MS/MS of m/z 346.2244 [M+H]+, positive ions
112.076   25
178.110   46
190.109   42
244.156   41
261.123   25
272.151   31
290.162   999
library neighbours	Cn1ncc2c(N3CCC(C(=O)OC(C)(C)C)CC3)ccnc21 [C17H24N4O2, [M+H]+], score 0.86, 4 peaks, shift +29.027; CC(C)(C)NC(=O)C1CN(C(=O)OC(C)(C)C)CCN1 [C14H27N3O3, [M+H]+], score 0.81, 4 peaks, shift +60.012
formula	C18H27N5O2
neutral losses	C4H8 (butene) to 290.162
smiles	c1(N2CCC(C(=O)OC(C)(C)C)CC2)cc(CCC)nc2ncnn12
instrument	Bruker timsTOF Pro 2
collision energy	40 eV
ccs	189.3
